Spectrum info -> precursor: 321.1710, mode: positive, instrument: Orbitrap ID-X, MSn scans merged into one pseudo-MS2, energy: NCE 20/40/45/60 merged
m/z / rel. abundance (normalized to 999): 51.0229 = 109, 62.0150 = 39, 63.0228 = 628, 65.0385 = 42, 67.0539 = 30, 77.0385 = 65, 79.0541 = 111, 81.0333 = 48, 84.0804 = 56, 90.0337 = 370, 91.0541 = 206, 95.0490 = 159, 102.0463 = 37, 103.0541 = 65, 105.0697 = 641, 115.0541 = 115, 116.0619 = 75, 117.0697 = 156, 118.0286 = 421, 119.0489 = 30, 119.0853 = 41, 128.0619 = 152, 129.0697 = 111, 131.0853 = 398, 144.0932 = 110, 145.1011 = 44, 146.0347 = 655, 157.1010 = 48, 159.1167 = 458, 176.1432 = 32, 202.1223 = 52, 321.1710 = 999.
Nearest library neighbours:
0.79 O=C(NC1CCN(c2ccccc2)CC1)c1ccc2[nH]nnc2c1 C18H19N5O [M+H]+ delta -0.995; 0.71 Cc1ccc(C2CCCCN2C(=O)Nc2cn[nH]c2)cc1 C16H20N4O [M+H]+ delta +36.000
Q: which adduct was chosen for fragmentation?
[M+H]+
Candidate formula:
C19H20N4O
What's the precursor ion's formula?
C19H21N4O+
Which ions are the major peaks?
146.0347 C7H4N3O+, 105.0697 C8H9+, 63.0228 C5H3+
Q: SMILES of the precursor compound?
C1CN(C(=O)c2ccc3n[nH]nc3c2)CCC1c1ccccc1C
